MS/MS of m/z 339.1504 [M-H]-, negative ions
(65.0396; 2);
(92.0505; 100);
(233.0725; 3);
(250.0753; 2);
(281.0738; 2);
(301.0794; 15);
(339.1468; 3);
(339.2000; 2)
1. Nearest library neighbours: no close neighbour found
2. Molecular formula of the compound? C15H24N4O3S
3. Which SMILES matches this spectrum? C1CN(S(=O)(=O)N(C)C)CCC1CNC(=O)Nc1ccccc1
4. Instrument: Orbitrap ID-X, MSn scans merged into one pseudo-MS2
5. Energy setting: stepped or merged NCE 20/30/40/60
